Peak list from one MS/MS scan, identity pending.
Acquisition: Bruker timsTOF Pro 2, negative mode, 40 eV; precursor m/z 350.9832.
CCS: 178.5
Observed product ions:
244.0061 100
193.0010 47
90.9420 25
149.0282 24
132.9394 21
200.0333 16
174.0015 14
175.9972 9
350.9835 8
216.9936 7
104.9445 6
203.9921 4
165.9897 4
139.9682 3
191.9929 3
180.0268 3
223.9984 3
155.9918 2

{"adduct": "[M-H]-", "formula": "C12H8ClF3N2O3S", "smiles": "c1c(CNC(=O)c2snc(O)c2Cl)ccc(OC(F)F)c1F"}
